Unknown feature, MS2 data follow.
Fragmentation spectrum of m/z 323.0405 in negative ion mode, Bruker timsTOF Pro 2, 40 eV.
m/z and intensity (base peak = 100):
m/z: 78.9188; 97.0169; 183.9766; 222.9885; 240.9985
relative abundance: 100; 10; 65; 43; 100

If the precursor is [M-H]-, then M = 323.0405 + 1.0073 = 324.0478 Da.
Elemental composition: C14H17BrN2O2, +1.3 ppm, RDBE 7.
Explaining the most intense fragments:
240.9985 C9H10BrN2O-, loss of C5H6O
222.9885 C9H8BrN2-, loss of C5H8O2
183.9766 C7H7BrN-, loss of C7H9NO2
97.0169 C4H3NO2-, loss of C10H13BrN
78.9188 Br-, loss of C14H16N2O2; bromide
Q: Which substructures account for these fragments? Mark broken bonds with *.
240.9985 *NCC(=O)Nc1ccc(Br)cc1C
183.9766 *Nc1ccc(Br)cc1C
97.0169 *CC(=O)NCC(*)=O
Taken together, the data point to C=CCCC(=O)NCC(=O)Nc1ccc(Br)cc1C (C14H17BrN2O2).
